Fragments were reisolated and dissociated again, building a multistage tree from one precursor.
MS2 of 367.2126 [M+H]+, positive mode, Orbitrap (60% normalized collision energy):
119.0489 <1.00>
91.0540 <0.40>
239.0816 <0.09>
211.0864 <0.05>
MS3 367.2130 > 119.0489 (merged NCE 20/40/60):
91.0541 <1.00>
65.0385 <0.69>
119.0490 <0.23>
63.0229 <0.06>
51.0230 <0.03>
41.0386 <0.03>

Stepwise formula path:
C21H27N4O2+ -(C13H20N4O)-> C8H7O+
Question: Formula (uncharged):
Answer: C21H26N4O2
Question: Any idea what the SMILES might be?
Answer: CCNC(=O)c1ccc(NCc2cccc(C(=O)N3CCCCC3)c2)nc1
